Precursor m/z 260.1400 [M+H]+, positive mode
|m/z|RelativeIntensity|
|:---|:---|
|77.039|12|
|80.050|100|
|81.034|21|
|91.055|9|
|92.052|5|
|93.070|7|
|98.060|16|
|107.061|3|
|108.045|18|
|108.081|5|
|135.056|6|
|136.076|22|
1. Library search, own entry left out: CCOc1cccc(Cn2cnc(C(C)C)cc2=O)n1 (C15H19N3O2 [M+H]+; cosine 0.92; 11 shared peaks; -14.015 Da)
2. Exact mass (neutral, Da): 259.1321
3. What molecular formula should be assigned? C14H17N3O2
4. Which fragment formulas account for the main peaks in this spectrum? 136.076 C8H10NO+; 108.045 C6H6NO+; 80.050 C5H6N+
5. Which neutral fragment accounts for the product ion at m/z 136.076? C6H8N2O
6. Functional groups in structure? pyridine, pyrimidine
7. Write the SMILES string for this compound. CCOc1cccc(Cn2cnc(CC)cc2=O)n1
8. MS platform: Bruker timsTOF Pro 2
9. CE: 40 eV
10. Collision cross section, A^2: 160.3
